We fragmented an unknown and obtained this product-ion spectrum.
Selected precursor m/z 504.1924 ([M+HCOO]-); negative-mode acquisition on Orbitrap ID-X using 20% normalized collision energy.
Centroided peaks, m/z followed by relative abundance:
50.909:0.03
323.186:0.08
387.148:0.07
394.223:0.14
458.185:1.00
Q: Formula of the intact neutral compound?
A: C22H29N5O4S
Q: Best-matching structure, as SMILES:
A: CCNC(=O)Nc1ccc(-c2nc(N3CCOCC3C)c3c(n2)C(C)(C)S(=O)(=O)C3)cc1
